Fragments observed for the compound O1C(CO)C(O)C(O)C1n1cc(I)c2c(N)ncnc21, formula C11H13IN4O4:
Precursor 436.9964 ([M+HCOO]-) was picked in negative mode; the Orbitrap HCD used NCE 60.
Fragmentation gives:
44.9978: 28, 126.9047: 80, 258.9480: 100
